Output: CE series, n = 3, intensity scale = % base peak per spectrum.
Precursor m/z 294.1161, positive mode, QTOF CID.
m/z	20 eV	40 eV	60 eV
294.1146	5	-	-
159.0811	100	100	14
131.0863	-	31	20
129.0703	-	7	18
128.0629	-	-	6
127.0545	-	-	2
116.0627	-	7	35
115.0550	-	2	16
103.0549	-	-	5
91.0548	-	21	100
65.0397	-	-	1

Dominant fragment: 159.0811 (C11H11O+) at low energy, 91.0548 (C7H7+) at high energy.
- Ionization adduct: [M+H]+
- Product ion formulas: 159.0811 C11H11O+, 131.0863 C10H11+, 129.0703 C10H9+, 116.0627 C9H8+, 115.0550 C9H7+, 91.0548 C7H7+
- Assigned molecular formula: C15H19NO3S
- Structure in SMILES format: C1CS(=O)(=O)CCN1C(=O)c1ccc2c(c1)CCCC2
